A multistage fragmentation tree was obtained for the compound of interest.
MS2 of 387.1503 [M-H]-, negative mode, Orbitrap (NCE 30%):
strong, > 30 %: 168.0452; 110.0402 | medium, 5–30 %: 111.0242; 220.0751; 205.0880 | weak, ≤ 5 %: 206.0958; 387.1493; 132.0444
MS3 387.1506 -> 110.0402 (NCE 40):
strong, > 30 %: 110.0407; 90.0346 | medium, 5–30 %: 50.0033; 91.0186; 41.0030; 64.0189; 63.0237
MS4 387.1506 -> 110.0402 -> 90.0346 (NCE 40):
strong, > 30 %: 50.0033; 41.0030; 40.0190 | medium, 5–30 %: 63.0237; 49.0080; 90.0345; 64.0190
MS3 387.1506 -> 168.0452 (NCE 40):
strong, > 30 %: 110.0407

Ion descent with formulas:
C24H20FN2O2- -(C13H14FNO)-> C11H6NO-
Neutral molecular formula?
C24H21FN2O2
Top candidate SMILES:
O=C(COc1ccc(F)cc1)NCC(c1ccccc1)c1c[nH]c2ccccc12
